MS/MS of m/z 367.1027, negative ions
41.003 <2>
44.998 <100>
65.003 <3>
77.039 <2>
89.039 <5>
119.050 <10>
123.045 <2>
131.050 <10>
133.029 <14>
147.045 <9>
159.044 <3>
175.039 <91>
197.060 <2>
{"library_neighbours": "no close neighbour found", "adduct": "[M+HCOO]-", "formula": "C16H18O7", "rdbe": "8", "groups": "alcohol, glycoside, benzene ring", "smiles": "Cc1cc(=O)oc2cc(OC3OC(C)C(O)C(O)C3O)ccc12", "name": "4-Methylumbelliferyl-alpha-L-rhamnopyranoside", "instrument": "Orbitrap ID-X, MSn scans merged into one pseudo-MS2", "collision_energy": "merged NCE 15/20/40/60"}
